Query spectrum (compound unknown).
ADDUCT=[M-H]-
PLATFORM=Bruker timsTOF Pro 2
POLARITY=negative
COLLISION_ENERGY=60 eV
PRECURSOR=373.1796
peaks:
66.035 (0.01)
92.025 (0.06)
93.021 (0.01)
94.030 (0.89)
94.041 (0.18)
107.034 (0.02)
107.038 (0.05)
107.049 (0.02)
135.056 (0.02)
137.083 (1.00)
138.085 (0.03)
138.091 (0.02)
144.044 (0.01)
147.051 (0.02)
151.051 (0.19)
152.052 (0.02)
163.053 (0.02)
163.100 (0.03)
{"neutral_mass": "374.1867", "precursor_ion": "C18H22FN6O2-", "fragments": "151.051 C7H7N2O2-; 137.083 C6H9N4-; 94.041 C4H4N3-; 94.030 C5H4NO-; 92.025 C4H2N3-", "formula": "C18H23FN6O2", "rdbe": "10", "groups": "amide, phenol, aniline nitrogen, pyridine, pyrrolidine, pyrimidine", "smiles": "CN(CC1CC(F)CN1c1ccnc(N(C)C)n1)C(=O)c1ncccc1O"}
